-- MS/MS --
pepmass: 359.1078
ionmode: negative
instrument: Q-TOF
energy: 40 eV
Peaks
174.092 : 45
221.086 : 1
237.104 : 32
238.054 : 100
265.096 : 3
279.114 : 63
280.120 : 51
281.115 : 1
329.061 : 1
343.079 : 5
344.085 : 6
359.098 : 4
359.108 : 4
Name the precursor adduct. [M-H]-. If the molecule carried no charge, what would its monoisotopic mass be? 360.1144. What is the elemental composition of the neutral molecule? C18H20N2O4S. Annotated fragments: 344.085 C17H16N2O4S-; 343.079 C17H15N2O4S-; 238.054 C11H12NO3S-; 174.092 C11H12NO-. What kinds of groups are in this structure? amide, methoxy, aniline nitrogen, sulfonamide, benzene ring. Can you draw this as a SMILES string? COc1ccccc1NS(=O)(=O)c1ccc2c(c1)CC(C)N2C(C)=O. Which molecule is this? 1-acetyl-N-(2-methoxyphenyl)-2-methyl-2,3-dihydro-1H-indole-5-sulfonamide.
